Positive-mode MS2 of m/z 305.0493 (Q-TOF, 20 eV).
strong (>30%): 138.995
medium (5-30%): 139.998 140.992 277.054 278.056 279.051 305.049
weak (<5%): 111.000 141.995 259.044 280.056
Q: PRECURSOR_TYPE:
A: [M+H]+
Q: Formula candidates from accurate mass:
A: C16H14ClO2P (+0.1 ppm), C15H10ClFN2O2 (+1.8 ppm), C13H15ClFO3P (-3.7 ppm), C12H16O5S2 (-6.2 ppm); 70 CHNOPSFCl formulas within 10 ppm
Q: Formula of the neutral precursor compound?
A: C15H10ClFN2O2
Q: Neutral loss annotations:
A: CO (carbon monoxide) to 277.054
Q: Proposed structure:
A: O=C1CN(C(=O)c2ccc(Cl)cc2)c2cccc(F)c2N1
Q: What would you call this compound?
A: 4-(4-chlorobenzoyl)-8-fluoro-1,2,3,4-tetrahydroquinoxalin-2-one
